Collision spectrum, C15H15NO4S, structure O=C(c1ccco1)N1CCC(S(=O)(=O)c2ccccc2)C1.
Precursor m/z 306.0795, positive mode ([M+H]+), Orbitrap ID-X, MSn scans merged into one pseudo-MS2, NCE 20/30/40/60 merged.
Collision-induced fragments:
major (over 30%)	95.013 [C5H3O2+] / 306.079 [C15H16NO4S+]
moderate (5 to 30%)	51.023 [C4H3+] / 77.038 [C6H5+] / 95.049 / 141.000 [C6H5O2S+] / 164.070 [C9H10NO2+] / 256.064
